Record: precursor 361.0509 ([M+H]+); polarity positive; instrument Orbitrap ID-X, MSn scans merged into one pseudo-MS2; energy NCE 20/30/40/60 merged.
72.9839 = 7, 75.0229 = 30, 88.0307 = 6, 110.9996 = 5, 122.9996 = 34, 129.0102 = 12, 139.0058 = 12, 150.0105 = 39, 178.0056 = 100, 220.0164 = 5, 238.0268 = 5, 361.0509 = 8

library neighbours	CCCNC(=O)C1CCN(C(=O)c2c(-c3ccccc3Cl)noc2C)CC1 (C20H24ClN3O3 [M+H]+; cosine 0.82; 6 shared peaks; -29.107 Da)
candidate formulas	C18H14Cl2N2O2 (+1.1 ppm), C16H12F4O3S (-2.0 ppm), C15H15Cl2FN2O3 (-2.1 ppm), C12H18ClFO7S (-2.7 ppm), C10H18Cl2F4N2OS (-4.7 ppm); 77 CHNOPSFCl formulas within 5 ppm
formula	C18H14Cl2N2O2
fragments	220.0164 C11H7ClNO2+, 178.0056 C9H5ClNO+, 150.0105 C8H5ClN+, 122.9996 C7H4Cl+, 110.9996 C6H4Cl+, 88.0307 C7H4+, 75.0229 C6H3+
rdbe	12
smiles	Cc1onc(-c2ccccc2Cl)c1C(=O)N(C)c1ccc(Cl)cc1
name	TGR5 Receptor Agonist
